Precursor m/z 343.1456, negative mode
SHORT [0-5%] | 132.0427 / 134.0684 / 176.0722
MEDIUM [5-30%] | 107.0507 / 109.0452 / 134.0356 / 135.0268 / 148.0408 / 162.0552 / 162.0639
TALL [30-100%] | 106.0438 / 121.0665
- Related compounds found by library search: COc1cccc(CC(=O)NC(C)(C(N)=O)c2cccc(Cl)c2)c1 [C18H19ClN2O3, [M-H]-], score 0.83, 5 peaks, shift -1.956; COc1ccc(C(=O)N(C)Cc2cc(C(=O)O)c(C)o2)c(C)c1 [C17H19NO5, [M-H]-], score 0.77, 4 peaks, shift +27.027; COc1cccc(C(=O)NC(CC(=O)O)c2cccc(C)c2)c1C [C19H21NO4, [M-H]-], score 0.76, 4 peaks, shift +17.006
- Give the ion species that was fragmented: [M-H]-
- What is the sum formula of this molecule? C19H21FN2O3
- Any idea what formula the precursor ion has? C19H20FN2O3-
- Interpreted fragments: 162.0552 C9H8NO2-; 148.0408 C8H6NO2-; 134.0356 C8H6O2-; 132.0427 C8H6NO-; 109.0452 C7H6F-
- what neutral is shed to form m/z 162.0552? C10H12FNO
- Exam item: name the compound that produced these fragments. 2-(4-fluorophenyl)-N-{2-[(4-methoxy-2-methylphenyl)formamido]ethyl}acetamide
- Tentative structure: COc1ccc(C(=O)NCCNC(=O)Cc2ccc(F)cc2)c(C)c1
- MS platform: Bruker timsTOF Pro 2
- Which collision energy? 60 eV
- CCS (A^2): 183.9
